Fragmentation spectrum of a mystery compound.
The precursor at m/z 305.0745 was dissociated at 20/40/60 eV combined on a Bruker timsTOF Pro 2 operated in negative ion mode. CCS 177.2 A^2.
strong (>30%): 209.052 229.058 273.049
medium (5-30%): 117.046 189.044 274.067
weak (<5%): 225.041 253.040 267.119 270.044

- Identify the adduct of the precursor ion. [M-H]-
- Proposed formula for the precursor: C15H11F2N2O3-
- Annotate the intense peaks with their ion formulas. 273.049 C14H7F2N2O2-, 229.058 C13H7F2N2-, 209.052 C13H6FN2-
- Losses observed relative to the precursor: CH4O (methanol) to 273.049
- Which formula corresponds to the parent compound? C15H12F2N2O3
- Hydrogen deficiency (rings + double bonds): 10
- What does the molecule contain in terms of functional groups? ester; amide; methoxy; benzene ring; pyridine; aryl fluoride
- Report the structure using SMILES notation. COC(=O)C(NC(=O)c1ccncc1)c1cc(F)ccc1F
